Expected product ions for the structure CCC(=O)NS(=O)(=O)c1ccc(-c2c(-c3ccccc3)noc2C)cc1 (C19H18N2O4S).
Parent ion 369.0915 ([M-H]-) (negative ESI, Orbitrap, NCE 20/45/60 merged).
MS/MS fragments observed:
strong (>30%): 119.050 369.090
medium (5-30%): 41.998 72.045 118.066 145.053 173.048 192.081 207.068 234.091
weak (<5%): 130.029 144.045 147.045 250.086 266.048
